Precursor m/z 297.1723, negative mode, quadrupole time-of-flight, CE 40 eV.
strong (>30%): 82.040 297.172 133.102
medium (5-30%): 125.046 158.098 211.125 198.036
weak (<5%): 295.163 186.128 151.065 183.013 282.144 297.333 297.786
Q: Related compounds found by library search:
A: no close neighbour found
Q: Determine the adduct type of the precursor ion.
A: [M-H]-
Q: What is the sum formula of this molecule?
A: C17H22N4O
Q: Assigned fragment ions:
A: 133.102 C10H13-, 125.046 C4H5N4O-, 82.040 C3H4N3-
Q: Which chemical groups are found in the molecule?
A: amide, benzene ring
Q: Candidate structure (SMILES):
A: Cc1n[nH]nc1C(=O)NC1CCCc2ccc(C(C)C)cc21
